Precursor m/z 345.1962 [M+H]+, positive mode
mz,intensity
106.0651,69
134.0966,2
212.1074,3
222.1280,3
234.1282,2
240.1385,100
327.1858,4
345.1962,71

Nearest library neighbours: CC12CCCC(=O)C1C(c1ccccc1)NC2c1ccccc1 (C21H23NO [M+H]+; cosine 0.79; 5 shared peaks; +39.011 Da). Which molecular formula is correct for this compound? C23H24N2O. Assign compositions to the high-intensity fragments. 327.1858 C23H23N2+; 240.1385 C16H18NO+; 222.1280 C16H16N+; 106.0651 C7H8N+. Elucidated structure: CC(CCc1ccccn1)(CCc1ccccn1)C(=O)c1ccccc1. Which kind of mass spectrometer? Orbitrap ID-X. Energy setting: NCE 20%.
